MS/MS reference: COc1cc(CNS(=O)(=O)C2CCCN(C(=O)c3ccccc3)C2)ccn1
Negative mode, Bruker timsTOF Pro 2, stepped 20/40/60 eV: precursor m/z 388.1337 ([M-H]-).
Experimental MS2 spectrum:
{100.9908(0.17)  102.0098(0.03)  129.0216(0.05)  183.0212(0.02)  201.0326(0.41)[C7H9N2O3S-]  320.0790(0.58)  342.0693(0.05)[C17H14N2O4S-]  388.1328(1.00)[C19H22N3O4S-]}
